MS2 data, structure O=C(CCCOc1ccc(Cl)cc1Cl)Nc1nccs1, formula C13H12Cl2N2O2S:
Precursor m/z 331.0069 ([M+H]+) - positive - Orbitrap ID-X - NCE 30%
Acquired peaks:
intense, above 30% of base peak: 101.017. moderate, 5-30%: 169.043, 69.033. faint, below 5%: 230.998, 126.996, 331.008.
